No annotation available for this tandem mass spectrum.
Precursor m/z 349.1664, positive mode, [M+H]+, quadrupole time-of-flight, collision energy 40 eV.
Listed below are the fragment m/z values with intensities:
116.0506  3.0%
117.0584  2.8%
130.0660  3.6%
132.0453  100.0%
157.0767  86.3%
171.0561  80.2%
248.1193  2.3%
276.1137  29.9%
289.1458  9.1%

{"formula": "C20H20N4O2", "smiles": "C(c1ccccc1NC(=O)c1ccn(-c2ccccc2)n1)N(C)C(C)=O"}
